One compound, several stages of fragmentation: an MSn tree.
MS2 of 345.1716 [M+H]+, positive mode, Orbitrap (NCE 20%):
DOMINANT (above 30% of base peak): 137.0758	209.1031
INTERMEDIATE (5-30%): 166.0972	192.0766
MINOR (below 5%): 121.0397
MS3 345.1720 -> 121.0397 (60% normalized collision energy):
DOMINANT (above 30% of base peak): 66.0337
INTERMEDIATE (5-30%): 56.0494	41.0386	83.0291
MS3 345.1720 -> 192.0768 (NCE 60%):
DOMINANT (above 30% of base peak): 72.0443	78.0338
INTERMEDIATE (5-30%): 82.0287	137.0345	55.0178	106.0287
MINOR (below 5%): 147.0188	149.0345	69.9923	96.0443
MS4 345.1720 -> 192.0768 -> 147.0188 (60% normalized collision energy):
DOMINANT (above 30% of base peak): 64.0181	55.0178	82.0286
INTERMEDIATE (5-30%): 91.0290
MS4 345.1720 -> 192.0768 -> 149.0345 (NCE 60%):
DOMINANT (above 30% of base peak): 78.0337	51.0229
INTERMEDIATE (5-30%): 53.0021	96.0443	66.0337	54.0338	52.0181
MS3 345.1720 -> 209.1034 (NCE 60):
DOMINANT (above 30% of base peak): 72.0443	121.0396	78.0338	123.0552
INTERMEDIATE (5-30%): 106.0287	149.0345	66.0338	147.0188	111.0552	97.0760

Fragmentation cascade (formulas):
C18H22FN4O2+ -(C12H17FN2O)-> C6H5N2O+
C18H22FN4O2+ -(C9H12FN)-> C9H10N3O2+ -(C2H7N)-> C7H3N2O2+
C18H22FN4O2+ -(C9H12FN)-> C9H10N3O2+ -(C2H5N)-> C7H5N2O2+
C18H22FN4O2+ -(C9H9F)-> C9H13N4O2+
Formula	C18H21FN4O2
Smiles	Cc1cc(F)ccc1C(C)NC(=O)Nc1ccc(C(=O)N(C)C)cn1
